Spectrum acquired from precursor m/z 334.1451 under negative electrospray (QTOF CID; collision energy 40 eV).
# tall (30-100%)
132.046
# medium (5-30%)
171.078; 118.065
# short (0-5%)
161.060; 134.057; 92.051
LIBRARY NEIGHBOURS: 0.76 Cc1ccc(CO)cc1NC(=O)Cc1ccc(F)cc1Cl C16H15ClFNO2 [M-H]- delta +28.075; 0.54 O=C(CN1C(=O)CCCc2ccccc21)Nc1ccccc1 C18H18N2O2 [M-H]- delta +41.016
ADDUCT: [M-H]-
FORMULA: C21H21NO3
PRECURSOR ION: C21H20NO3-
SMILES: CCc1ccc(-c2ccc(C(=O)Nc3cc(CO)ccc3C)o2)cc1
NAME: 5-(4-ethylphenyl)-N-[5-(hydroxymethyl)-2-methylphenyl]furan-2-carboxamide
